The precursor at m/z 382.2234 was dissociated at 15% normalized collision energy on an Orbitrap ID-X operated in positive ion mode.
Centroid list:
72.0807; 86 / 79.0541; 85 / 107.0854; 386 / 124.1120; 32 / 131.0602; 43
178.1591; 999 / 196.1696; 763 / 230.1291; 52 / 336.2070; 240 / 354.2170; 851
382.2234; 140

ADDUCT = [M+H]+
NEUTRAL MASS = 381.2165
PRECURSOR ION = C21H28N5O2+
FRAGMENTS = 196.1696 C12H22NO+, 178.1591 C12H20N+, 107.0854 C8H11+
FORMULA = C21H27N5O2
RDBE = 11
GROUPS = amide; benzene ring; morpholine
SMILES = CC1(C)CN(C(=O)Cc2ccc(-n3cnnn3)cc2)CC2(CC3CCC2C3)O1
